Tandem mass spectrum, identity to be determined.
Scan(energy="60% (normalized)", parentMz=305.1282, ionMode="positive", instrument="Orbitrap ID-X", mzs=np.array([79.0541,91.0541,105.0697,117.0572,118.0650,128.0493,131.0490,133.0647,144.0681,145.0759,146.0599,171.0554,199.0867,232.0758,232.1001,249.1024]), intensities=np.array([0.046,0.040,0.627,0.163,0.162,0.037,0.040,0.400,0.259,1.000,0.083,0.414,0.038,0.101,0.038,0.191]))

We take [M+H]+, so the intact neutral weighs 305.1282 - 1.0073 = 304.1209 Da.
Exam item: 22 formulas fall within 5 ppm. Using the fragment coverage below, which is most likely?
C9H14F2N8O2 +0.5 ppm, 99%
C19H16N2O2 -0.8 ppm, 100%
C10H18FN6O2P -1.2 ppm, 99%
C12H13FN8O +4.2 ppm, 99%
C16H17FN2O3 -4.6 ppm, 92%
Result: C19H16N2O2 (-0.8 ppm, RDBE 13). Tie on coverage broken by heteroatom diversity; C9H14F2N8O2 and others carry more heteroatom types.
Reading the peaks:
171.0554 C10H7N2O+, loss of C9H10O
145.0759 C9H9N2+, loss of C10H8O2
144.0681 C9H8N2+, loss of C10H9O2
133.0647 C9H9O+, loss of C10H8N2O
105.0697 C8H9+, loss of C11H8N2O2
Taken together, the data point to c12ccccc1OCCC2C(=O)Nc1cnc2ccccc2c1 (C19H16N2O2).
